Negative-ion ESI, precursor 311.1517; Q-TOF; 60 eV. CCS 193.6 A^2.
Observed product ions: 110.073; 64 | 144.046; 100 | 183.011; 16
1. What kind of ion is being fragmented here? [M-H]-
2. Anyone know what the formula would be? C17H20N4O2
3. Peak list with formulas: 144.046 C9H6NO-; 110.073 C5H8N3-
4. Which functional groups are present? amide, lactam, benzene ring, imidazole
5. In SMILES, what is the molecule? O=C(CCC1Cc2ccccc2NC1=O)NCCc1ncc[nH]1
